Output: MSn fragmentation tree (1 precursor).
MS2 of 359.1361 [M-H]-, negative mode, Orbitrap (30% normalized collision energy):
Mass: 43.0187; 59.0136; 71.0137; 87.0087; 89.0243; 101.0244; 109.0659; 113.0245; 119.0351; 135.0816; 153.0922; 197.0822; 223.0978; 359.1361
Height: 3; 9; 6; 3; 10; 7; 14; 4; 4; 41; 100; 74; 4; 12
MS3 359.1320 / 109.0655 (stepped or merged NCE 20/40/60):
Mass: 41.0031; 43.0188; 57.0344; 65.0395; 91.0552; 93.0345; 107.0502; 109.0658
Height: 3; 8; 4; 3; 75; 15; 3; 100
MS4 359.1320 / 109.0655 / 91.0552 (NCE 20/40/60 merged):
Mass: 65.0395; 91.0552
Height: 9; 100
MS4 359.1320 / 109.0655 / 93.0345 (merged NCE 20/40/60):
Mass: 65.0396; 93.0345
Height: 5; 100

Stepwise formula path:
C16H23O9-, minus C9H14O8 gives C7H9O-, minus H2O gives C7H7-
C16H23O9-, minus C9H14O8 gives C7H9O-, minus CH4 gives C6H5O-
FORMULA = C16H24O9
NAME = 8-Epideoxyloganic acid
SMILES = CC1CCC2C(C(=O)O)=COC(OC3OC(CO)C(O)C(O)C3O)C12
REPORTED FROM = Argylia radiata, Nepeta cataria, Pedicularis verticillata, Pedicularis kansuensis, among others
